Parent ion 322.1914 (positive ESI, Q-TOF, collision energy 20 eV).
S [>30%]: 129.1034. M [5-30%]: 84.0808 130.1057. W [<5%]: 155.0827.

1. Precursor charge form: [M+H]+
2. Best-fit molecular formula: C17H24FN3O2
3. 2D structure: CC(C)(CNC(=O)NC1CCCCNC1=O)c1ccc(F)cc1
